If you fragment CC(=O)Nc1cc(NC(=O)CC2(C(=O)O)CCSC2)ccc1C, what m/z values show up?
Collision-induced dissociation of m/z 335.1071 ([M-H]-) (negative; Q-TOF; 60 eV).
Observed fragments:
#MZ	Int.	Ion
80.051	78
81.035	109	C5H5O-
93.034	26	C6H5O-
121.078	999	C7H9N2-
133.042	52
147.055	108	C8H7N2O-
163.088	197	C9H11N2O-
189.066	40	C10H9N2O2-
CCS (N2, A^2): 183.5
